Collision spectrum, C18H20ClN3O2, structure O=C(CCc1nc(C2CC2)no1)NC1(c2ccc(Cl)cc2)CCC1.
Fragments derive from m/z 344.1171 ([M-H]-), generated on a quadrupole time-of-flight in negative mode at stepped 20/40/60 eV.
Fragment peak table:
- over 30%: 316.0864; 344.1183
- 5 to 30%: 111.0008; 180.0218; 206.0377
- up to 5%: 94.0301; 170.0605
Ion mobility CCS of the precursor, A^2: 189.0
